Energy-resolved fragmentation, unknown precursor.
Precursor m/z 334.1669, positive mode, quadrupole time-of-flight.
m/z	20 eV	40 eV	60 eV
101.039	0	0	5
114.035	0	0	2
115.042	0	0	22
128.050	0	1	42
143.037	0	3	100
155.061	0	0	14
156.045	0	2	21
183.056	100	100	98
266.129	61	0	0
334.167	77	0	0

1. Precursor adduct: [M+H]+
2. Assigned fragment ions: 266.129 C16H16N3O+; 183.056 C11H7N2O+; 156.045 C10H6NO+; 155.061 C10H7N2+; 128.050 C9H6N+; 115.042 C8H5N+
3. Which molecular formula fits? C19H19N5O
4. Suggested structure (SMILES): c12ccccc1n(CC#N)cc2C(=O)N1CCCC(n2ccnc2)C1
